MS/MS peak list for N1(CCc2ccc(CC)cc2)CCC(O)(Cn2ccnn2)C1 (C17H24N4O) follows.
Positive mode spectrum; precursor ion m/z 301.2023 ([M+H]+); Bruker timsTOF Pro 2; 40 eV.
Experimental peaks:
major (30-100%): m/z 105.071,133.102
moderate (5-30%): m/z 91.056,96.082,216.175
minor (0-5%): m/z 103.055,117.071,131.086
CCS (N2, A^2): 171.2
